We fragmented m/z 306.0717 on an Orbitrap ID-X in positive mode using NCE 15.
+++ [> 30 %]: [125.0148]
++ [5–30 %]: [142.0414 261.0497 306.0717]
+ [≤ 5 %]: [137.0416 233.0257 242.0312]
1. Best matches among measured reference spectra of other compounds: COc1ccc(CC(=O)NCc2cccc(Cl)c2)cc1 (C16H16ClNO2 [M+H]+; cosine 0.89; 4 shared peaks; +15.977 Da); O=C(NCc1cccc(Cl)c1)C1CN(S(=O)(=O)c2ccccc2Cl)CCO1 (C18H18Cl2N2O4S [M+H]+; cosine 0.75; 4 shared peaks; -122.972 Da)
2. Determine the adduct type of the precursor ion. [M+H]+
3. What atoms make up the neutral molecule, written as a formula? C16H16ClNOS
4. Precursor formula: C16H17ClNOS+
5. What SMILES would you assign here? Cc1ccc(SCC(=O)NCc2ccc(Cl)cc2)cc1
